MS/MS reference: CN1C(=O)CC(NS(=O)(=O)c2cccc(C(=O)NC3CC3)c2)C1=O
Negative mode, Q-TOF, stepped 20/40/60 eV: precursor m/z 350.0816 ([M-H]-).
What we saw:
**dominant (above 30% of base peak)** 239.050 [C10H11N2O3S-]; 350.081 [C15H16N3O5S-]
**intermediate (5-30%)** 79.980 [H2NO2S-]; 130.028; 156.012 [C6H6NO2S-]; 160.078 [C10H10NO-]; 193.992 [C8H4NO3S-]; 210.011; 224.038 [C10H10NO3S-]; 265.065 [C12H13N2O3S-]
**minor (below 5%)** 175.087
Collision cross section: 196.0
